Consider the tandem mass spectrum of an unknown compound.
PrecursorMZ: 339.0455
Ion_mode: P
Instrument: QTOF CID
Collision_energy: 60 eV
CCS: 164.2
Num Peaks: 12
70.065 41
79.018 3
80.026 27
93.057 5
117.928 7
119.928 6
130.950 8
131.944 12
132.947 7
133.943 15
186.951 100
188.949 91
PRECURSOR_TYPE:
[M+H]+
Provide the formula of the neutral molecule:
C13H15BrN4O2
Connectivity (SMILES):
Cc1cc(C2CCCN2C(=O)c2[nH]nc(C)c2Br)no1
